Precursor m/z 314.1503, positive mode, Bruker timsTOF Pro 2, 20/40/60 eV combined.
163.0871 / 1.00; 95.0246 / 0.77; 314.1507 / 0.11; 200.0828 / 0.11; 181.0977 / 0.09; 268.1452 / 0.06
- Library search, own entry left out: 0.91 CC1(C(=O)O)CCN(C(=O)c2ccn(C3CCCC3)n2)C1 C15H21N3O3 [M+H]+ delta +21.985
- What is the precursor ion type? [M+H]+
- Formulas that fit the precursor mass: C17H19N3O3 (+1.2 ppm), C9H23N5O5S (+3.3 ppm), C10H16FN9O2 (+6.1 ppm), C17H19F4N (-7.5 ppm), C15H18F3N3O (+9.0 ppm); 35 CHNOPSFCl formulas within 10 ppm
- Assigned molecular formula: C17H19N3O3
- Exercise: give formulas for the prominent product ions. 268.1452 C16H18N3O+; 200.0828 C11H10N3O+; 163.0871 C9H11N2O+; 95.0246 C4H3N2O+
- Which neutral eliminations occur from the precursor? CH2O2 (formic acid (or H2O + CO)) to 268.1452
- Inferred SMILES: O=C(O)Cc1cccc(NC(=O)c2ccn(C3CCCC3)n2)c1
- Identify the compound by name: 2-[3-(1-cyclopentyl-1H-pyrazole-3-amido)phenyl]acetic acid
